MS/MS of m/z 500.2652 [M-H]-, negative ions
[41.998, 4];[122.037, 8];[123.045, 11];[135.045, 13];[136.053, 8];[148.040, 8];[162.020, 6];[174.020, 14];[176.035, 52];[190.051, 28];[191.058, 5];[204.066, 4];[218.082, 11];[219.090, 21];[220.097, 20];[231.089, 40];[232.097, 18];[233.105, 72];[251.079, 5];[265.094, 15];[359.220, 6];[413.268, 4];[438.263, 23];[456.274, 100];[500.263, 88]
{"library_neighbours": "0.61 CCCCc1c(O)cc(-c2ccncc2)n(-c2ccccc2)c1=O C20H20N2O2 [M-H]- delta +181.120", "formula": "C28H39NO7", "fragments": "456.274 C27H38NO5-; 438.263 C27H36NO4-; 219.090 C12H13NO3-; 190.051 C10H8NO3-; 176.035 C9H6NO3-", "neutral_losses": "CO2 (carbon dioxide) to 456.274", "class": "Organic acids and derivatives > Carboxylic acids and derivatives > Amino acids, peptides, and analogues", "np_class": "Terpenoids > Pseudoalkaloids > Isoindole alkaloids", "smiles": "CC(C)C(C(=O)O)N1Cc2c(cc(O)c3c2OC2(C3)C(C)CCC3C(C)(C)C(O)C(O)CC32C)C1=O", "reported_from": "Stachybotrys chartarum", "instrument": "Orbitrap ID-X", "collision_energy": "NCE 20/45/60 merged"}
